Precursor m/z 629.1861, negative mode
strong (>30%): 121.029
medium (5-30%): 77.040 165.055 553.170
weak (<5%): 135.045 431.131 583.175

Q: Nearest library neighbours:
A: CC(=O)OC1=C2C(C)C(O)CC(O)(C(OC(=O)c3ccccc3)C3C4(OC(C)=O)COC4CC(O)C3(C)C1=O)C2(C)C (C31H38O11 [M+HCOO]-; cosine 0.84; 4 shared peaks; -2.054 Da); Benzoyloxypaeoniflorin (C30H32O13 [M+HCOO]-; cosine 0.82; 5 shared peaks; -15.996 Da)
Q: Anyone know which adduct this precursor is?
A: [M+HCOO]-
Q: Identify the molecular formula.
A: C30H32O12
Q: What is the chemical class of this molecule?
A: Prenol lipids / Terpene glycosides
Q: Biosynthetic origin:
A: Terpenoids > Monoterpenoids > Pinane monoterpenoids
Q: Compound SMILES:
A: CC12CC3(O)OC(O1)C1(COC(=O)c4ccccc4)C3CC21OC1OC(COC(=O)c2ccccc2)C(O)C(O)C1O
Q: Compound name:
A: Benzoylpaeoniflorin
Q: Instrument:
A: Orbitrap ID-X, MSn scans merged into one pseudo-MS2
Q: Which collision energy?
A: merged NCE 15/20/40/60
